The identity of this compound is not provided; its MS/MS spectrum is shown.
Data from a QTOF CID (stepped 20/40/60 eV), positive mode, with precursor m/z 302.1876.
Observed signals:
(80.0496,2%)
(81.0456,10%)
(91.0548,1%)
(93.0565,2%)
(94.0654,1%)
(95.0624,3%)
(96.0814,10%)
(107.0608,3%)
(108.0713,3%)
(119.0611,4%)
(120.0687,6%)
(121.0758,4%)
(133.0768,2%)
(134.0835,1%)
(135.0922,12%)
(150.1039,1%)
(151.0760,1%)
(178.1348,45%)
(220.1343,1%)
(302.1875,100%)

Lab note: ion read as [M+H]+, so M = 302.1876 - 1.0073 = 301.1803 Da.
Formula: C17H23N3O2, +4.3 ppm, RDBE 8 (one of 17 candidates at 10 ppm).
Assign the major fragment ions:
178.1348 C10H16N3+, loss of C7H8O2
135.0922 C8H11N2+, loss of C9H13NO2
121.0758 C7H9N2+, loss of C10H15NO2
120.0687 C7H8N2+, loss of C10H16NO2
119.0611 C7H7N2+, loss of C10H17NO2
107.0608 C6H7N2+, loss of C11H17NO2
96.0814 C6H10N+, loss of C11H14N2O2
81.0456 C4H5N2+, loss of C13H19NO2
Final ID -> c1cc(OC)cc(OCCN2CCCC(c3ccn[nH]3)C2)c1 | C17H23N3O2
